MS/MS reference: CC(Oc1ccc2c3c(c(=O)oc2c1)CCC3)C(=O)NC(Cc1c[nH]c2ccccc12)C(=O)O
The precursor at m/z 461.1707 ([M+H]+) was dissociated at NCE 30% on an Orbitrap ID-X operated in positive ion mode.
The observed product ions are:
m (5–30 %): 185.107 [C12H13N2+]; 213.102 [C13H13N2O+]
s (> 30 %): 130.065 [C9H8N+]; 159.091 [C10H11N2+]; 188.070 [C11H10NO2+]; 214.110 [C13H14N2O+]; 229.086 [C14H13O3+]; 415.164 [C25H23N2O4+]
